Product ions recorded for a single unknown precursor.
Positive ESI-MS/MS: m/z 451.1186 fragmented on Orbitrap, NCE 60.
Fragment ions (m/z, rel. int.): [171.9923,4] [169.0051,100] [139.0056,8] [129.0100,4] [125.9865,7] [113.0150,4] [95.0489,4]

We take [M+H]+, so the intact neutral weighs 451.1186 - 1.0073 = 450.1113 Da.
163 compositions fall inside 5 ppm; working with C22H24Cl2N2O4 (0.0 ppm; RDBE 11).
Product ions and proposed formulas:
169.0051 C8H6ClO2+, loss of C14H19ClN2O2
129.0100 C6H6ClO+, loss of C16H19ClN2O3
113.0150 C6H6Cl+, loss of C16H19ClN2O4
95.0489 C6H7O+, loss of C16H18Cl2N2O3
Into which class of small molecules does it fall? Benzoic acids and derivatives
This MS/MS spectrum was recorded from COc1ccc(Cl)cc1C(=O)N1CC(C)N(C(=O)c2cc(Cl)ccc2OC)CC1C, which has the formula C22H24Cl2N2O4.
